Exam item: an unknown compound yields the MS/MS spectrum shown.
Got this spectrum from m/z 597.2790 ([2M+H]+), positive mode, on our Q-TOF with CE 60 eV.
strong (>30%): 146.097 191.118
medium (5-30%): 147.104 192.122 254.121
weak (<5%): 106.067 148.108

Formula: C14H22N2O3S
Smiles: CCC(Nc1ccc(CS(=O)(=O)C(C)C)cc1)C(N)=O
Name: 2-({4-[(propane-2-sulfonyl)methyl]phenyl}amino)butanamide
